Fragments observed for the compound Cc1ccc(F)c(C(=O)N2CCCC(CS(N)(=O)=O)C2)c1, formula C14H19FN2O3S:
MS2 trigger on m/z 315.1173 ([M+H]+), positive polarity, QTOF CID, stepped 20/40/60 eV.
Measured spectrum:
• 83.0289 → 8
• 109.0449 → 30 "C7H6F+"
• 137.0402 → 100 "C8H6FO+"
• 234.1285 → 2 "C14H17FNO+"
• 298.0911 → 3 "C14H17FNO3S+"
• 315.1171 → 23 "C14H20FN2O3S+"
